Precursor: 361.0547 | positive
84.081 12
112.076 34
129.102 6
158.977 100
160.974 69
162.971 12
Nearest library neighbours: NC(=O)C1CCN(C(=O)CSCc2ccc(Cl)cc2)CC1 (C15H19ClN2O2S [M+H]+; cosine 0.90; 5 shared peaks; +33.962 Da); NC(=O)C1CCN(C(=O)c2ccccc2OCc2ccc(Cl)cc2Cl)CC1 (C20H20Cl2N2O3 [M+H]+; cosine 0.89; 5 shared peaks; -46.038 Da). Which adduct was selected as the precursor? [M+H]+. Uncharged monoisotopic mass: 360.0466. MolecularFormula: C15H18Cl2N2O2S. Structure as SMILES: NC(=O)C1CCN(C(=O)CSCc2ccc(Cl)c(Cl)c2)CC1. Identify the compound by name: 1-(2-{[(3,4-dichlorophenyl)methyl]sulfanyl}acetyl)piperidine-4-carboxamide. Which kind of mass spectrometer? Bruker timsTOF Pro 2. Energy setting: 40 eV. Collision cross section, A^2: 172.4.
